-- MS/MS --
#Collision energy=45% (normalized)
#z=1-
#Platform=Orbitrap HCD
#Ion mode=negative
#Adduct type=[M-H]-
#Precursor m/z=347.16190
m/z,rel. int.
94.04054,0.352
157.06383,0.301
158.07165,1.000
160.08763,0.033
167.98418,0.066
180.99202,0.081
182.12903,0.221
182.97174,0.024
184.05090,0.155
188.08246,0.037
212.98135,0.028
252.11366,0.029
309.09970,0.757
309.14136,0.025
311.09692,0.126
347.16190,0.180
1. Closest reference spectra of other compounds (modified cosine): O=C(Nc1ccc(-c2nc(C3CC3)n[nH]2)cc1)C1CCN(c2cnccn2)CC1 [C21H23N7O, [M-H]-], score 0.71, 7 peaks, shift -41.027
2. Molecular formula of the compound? C19H20N6O
3. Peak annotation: 188.08246 C10H10N3O-; 184.05090 C10H6N3O-; 158.07165 C9H8N3-; 157.06383 C9H7N3-; 94.04054 C4H4N3-
4. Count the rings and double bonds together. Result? 13
